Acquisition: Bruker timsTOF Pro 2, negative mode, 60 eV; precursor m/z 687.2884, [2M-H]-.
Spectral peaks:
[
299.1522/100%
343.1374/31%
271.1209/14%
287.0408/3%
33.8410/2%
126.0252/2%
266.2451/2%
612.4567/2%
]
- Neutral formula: C17H20N4O4
- Which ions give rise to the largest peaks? 299.1522 C16H19N4O2-, 271.1209 C14H15N4O2-
- Proposed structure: CCn1c(C2CCN(C(=O)c3ccc(C(=O)O)cc3)CC2)n[nH]c1=O
